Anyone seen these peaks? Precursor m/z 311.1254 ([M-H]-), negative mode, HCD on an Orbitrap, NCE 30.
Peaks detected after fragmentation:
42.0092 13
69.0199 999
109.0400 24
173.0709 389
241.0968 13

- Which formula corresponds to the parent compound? C15H16N6O2
- Structure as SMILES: Cc1cc(=O)[nH]c2cc(NC(=O)CCCn3cnnn3)ccc12
